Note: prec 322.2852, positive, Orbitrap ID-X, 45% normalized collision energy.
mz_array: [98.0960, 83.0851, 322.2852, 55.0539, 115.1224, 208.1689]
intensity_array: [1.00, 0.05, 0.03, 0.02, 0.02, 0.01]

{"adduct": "[M+H]+", "formula": "C19H35N3O", "groups": "amide; tertiary amine; piperidine; piperazine", "smiles": "C1CN(C)CC(C)N1CC1CCN(C(=O)CC2CCCC2)CC1"}
